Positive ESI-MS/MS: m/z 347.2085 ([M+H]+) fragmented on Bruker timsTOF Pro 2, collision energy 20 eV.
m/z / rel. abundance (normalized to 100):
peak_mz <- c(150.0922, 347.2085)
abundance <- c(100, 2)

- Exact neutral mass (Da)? 346.2005
- From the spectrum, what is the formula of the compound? C18H26N4O3
- Annotated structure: CCn1c(C)cc(C(=O)NCC2CC(c3nc(C)no3)CC2O)c1C
